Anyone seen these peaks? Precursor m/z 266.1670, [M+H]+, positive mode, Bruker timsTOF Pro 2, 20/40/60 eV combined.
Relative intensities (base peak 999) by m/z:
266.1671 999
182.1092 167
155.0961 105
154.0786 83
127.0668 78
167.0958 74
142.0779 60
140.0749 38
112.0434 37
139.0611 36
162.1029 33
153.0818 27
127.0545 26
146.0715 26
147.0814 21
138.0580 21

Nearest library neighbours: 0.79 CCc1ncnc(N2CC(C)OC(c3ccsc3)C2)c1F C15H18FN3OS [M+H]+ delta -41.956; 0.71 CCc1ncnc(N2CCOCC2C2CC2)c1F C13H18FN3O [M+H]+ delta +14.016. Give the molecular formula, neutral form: C14H20FN3O. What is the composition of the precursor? C14H21FN3O+. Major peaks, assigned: 182.1092 C9H13FN3+, 154.0786 C7H9FN3+, 127.0668 C6H8FN2+. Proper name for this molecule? N-cyclopropyl-6-ethyl-5-fluoro-N-[(oxolan-3-yl)methyl]pyrimidin-4-amine. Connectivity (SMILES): CCc1ncnc(N(CC2CCOC2)C2CC2)c1F.
